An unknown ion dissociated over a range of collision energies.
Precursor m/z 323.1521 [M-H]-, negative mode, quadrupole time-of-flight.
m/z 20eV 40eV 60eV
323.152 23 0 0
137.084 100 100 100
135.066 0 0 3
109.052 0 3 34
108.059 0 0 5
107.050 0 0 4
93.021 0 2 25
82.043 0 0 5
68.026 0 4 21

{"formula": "C18H20N4O2", "smiles": "Cc1ccc2c(CC(=O)N3CCCC3c3nc[nH]n3)coc2c1C", "name": "2-(6,7-dimethyl-1-benzofuran-3-yl)-1-[(2R)-2-(1H-1,2,4-triazol-3-yl)pyrrolidin-1-yl]ethan-1-one"}
